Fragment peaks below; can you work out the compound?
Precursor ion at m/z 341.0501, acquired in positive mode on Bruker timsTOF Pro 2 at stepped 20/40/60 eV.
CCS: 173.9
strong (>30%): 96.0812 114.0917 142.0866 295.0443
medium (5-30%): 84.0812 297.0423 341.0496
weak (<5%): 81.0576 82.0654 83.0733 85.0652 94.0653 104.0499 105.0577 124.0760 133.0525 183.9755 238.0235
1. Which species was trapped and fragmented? [M+H]+
2. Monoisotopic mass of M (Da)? 340.0423
3. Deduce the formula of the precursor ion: C14H18BrN2O3+
4. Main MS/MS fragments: 295.0443 C13H16BrN2O+, 142.0866 C7H12NO2+, 114.0917 C6H12NO+
5. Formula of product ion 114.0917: C6H12NO+
6. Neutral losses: CH2O2 (formic acid (or H2O + CO)) to 295.0443
7. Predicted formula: C14H17BrN2O3
8. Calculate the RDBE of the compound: 7
9. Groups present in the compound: carboxylic acid, amide, tertiary amine, benzene ring, pyrrolidine, aryl bromide
10. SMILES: C1CCC(C)(C(=O)O)N1CC(=O)Nc1ccc(Br)cc1
